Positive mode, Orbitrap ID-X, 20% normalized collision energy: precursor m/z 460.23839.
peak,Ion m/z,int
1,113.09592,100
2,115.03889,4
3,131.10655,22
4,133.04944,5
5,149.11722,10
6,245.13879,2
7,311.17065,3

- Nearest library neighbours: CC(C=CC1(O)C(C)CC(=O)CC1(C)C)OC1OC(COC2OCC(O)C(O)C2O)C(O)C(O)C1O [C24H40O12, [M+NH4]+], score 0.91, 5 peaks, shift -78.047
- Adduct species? [M+NH4]+
- Neutral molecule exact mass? 442.2050
- Candidate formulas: C18H33F2N2O6P (+0.3 ppm), C15H32ClFN8O2S (+0.9 ppm), C18H34O12 (-1.0 ppm), C13H31N8O7P (-1.7 ppm); 75 CHNOPSFCl formulas within 5 ppm
- Proposed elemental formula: C18H34O12
- What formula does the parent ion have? C18H38NO12+
- Compound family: Fatty Acyls / Fatty acyl glycosides
- Structural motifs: alcohol, glycoside
- Connectivity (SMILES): C1(O)C(OCC2OC(OCCC(O)(CO)C(C)C)C(O)C(O)C2O)OCC1(O)CO
